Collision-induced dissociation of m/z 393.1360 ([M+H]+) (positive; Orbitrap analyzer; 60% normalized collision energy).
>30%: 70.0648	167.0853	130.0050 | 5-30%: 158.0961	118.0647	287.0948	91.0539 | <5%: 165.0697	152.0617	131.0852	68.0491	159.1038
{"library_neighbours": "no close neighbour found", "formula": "C23H21ClN2O2", "groups": "amide, benzene ring, pyridine, pyrrolidine, aryl chloride", "smiles": "O=C(C(c1ccccc1)c1ccccc1)N1CCC(Oc2ccncc2Cl)C1"}
